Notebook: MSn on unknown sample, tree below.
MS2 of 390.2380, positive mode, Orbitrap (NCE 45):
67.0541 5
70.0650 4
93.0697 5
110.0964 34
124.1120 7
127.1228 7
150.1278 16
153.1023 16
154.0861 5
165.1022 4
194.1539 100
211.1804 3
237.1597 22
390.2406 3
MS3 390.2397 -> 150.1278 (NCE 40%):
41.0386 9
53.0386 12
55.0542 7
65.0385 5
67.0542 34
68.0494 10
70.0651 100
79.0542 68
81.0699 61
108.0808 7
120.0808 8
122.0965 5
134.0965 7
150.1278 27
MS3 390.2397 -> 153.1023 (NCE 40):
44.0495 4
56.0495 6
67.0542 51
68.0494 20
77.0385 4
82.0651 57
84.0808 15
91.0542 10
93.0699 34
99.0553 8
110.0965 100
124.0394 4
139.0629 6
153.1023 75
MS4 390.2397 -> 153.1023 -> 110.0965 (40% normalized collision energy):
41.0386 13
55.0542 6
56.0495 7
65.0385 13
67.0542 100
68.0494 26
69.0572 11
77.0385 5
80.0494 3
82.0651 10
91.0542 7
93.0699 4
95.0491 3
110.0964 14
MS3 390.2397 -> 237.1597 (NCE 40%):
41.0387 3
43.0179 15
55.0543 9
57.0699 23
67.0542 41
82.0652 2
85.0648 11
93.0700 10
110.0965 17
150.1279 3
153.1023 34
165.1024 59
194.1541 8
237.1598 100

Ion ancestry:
C21H32N3O4+ -(C11H16N2O4)-> C10H16N+
C21H32N3O4+ -(C13H19NO3)-> C8H13N2O+ -(CHNO)-> C7H12N+
C21H32N3O4+ -(C8H11NO2)-> C13H21N2O2+
- What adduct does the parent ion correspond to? [M+H]+
- Proposed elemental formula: C21H31N3O4
- Structure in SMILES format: COc1cccc(NC(=O)NC2CC3CCC(C2)N3C2CCOCC2)c1OC
- Title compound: 1-(2,3-Dimethoxyphenyl)-3-[8-(oxan-4-yl)-8-azabicyclo[3.2.1]octan-3-yl]urea
